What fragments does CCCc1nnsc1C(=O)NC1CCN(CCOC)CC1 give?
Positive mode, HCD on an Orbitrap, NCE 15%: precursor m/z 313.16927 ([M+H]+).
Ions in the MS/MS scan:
tall, > 30 %:
142.12245 285.16320
medium, 5–30 %:
140.10683 159.14903 185.12829 313.16906
short, ≤ 5 %:
88.07549 127.02107 201.10552 210.09481
